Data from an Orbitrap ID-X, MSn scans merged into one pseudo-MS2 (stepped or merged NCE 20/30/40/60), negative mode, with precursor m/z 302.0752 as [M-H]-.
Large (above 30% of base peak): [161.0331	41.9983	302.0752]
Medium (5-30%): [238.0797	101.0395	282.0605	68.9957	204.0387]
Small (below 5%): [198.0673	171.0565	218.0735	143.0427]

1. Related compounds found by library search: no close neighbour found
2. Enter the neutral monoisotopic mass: 303.0831
3. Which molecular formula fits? C12H12F3N3O3
4. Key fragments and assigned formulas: 238.0797 C11H10F2N3O-; 204.0387 C7H5F3N3O-; 198.0673 C11H8N3O-; 161.0331 C6H4F3N2-; 68.9957 CF3-; 41.9983 CNO-
5. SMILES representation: Cc1cc(C(F)(F)F)nc(C(=O)NCC2(C(=O)O)CC2)n1
